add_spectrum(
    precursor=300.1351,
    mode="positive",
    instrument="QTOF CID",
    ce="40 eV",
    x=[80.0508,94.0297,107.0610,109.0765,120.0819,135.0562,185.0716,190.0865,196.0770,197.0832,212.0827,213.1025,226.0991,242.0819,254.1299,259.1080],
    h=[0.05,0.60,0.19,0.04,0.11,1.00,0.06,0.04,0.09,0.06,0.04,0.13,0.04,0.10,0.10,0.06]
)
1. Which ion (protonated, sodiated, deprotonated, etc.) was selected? [M+H]+
2. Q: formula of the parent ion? C16H18N3O3+
3. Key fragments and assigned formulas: 135.0562 C7H7N2O+; 120.0819 C8H10N+; 107.0610 C6H7N2+
4. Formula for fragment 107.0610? C6H7N2+
5. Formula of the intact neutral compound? C16H17N3O3
6. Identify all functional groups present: carboxylic acid, amide, benzene ring, pyrimidine
7. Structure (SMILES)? Cc1ncc(C(=O)Nc2ccc(C(C)C(=O)O)cc2)c(C)n1
